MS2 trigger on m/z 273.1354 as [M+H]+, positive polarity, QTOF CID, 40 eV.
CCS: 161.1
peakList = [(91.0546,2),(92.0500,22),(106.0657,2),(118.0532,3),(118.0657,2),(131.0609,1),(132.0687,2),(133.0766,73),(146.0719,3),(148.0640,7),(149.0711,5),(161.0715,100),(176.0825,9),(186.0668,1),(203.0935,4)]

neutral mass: 272.1273
precursor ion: C14H17N4O2+
fragments: 203.0935 C10H11N4O+; 161.0715 C9H9N2O+; 149.0711 C8H9N2O+; 148.0640 C8H8N2O+; 133.0766 C8H9N2+
formula: C14H16N4O2
smiles: CCCc1nc(Cn2c(=O)n(C)c3ccccc32)no1
